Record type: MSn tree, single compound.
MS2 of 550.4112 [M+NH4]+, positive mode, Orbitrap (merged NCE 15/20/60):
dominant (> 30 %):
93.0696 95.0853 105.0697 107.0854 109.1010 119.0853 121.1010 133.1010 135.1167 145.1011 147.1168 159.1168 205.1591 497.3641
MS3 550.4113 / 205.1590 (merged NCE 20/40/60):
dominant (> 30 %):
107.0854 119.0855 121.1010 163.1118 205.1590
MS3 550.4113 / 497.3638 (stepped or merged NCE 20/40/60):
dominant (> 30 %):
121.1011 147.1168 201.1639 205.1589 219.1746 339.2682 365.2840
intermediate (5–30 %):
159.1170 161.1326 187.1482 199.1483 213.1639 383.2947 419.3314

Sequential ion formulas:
C32H56NO6+, minus C18H35NO5 gives C14H21O+
C32H56NO6+, minus H7NO2 gives C32H49O4+
Question: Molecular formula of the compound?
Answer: C32H52O6
Question: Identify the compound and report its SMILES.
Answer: CC(=O)OC(C(O)CC(C)C1=C2CC(O)C3C4(C)CCC(=O)C(C)(C)C4CCC3(C)C2(C)CC1)C(C)(C)O
Question: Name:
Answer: alisol A 24-acetate
Question: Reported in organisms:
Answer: Phellodendron amurense, Alisma plantago-aquatica
